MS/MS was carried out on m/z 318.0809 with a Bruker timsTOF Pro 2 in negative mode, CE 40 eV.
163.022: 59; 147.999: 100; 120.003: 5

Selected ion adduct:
[M-H]-
Formulas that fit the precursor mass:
C16H17NO4S (+1.1 ppm), C11H20F3NO2S2 (-1.8 ppm), C13H16ClF2N3O2 (-5.4 ppm), C8H22ClN5O2S2 (-6.8 ppm), C16H14FNO5 (+8.1 ppm); 56 CHNOPSFCl formulas within 10 ppm
Give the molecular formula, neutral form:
C16H17NO4S
Can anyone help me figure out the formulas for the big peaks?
163.022 C9H7OS-, 147.999 C8H4OS-, 120.003 C7H4S-
Candidate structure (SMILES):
COC(=O)CC1(NC(=O)c2cc3ccc(OC)cc3s2)CC1
